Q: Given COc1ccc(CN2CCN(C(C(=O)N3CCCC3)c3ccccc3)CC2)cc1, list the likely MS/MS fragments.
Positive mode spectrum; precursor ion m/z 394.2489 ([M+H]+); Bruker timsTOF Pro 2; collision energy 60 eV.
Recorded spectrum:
160.113 5
121.065 100
106.042 2
91.054 9
84.068 3
78.046 5
77.039 9
Collision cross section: 200.0
